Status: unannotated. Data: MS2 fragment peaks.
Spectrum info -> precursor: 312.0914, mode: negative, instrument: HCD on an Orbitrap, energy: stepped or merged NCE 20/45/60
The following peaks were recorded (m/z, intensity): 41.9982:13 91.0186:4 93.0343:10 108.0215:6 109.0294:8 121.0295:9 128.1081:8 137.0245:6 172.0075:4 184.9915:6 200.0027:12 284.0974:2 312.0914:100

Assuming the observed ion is [M-H]-, M is 312.0914 + 1.0073 = 313.0987 Da.
23 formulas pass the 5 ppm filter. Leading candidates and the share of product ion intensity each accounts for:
C14H19NO5S +0.9 ppm, 100%
C13H17FN3O3P -1.5 ppm, 93%
C16H16N3O2P +2.1 ppm, 91%
C8H20N5O4PS +4.2 ppm, 98%
For C14H19NO5S, m/z 284.0974 corresponds to C13H18NO4S-; C8H20N5O4PS offers no such fragment.
Formula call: C14H19NO5S | +0.9 ppm | RDBE 6
My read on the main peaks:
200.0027 C7H6NO4S-, loss of C7H12O
184.9915 C7H5O4S-, loss of C7H13NO
128.1081 C7H14NO-, loss of C7H4O4S
121.0295 C7H5O2-, loss of C7H13NO3S
109.0294 C6H5O2-, loss of C8H13NO3S
93.0343 C6H5O-, loss of C8H13NO4S
41.9982 CNO-, loss of C13H18O4S; cyanate
Note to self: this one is CC(C)C(C)CC(=O)NS(=O)(=O)c1ccc2c(c1)OCO2, C14H19NO5S.
